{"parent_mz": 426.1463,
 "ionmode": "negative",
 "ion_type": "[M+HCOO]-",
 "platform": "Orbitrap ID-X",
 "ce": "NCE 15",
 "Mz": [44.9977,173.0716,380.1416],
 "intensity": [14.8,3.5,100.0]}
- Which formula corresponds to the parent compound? C21H20FN3O3
- Assign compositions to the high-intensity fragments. 380.1416 C21H19FN3O3-, 173.0716 C10H9N2O-
- Annotated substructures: amide; methoxy; benzene ring; pyrimidine; aryl fluoride
- Proposed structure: COc1cc2c(cc1F)CCC2NC(=O)Cn1c(C)nc2ccccc2c1=O
